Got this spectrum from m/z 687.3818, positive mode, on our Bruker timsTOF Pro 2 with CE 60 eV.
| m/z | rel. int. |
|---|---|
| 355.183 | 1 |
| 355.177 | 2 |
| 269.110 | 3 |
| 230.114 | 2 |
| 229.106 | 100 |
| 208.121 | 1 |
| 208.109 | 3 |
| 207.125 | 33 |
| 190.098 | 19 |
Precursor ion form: [2M+Na]+. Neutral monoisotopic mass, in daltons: 332.1961. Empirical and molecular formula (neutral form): C16H24N6O2. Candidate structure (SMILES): CC(C)(C)c1nc(CN2CCCC(c3cc(C(N)=O)[nH]n3)C2)no1.
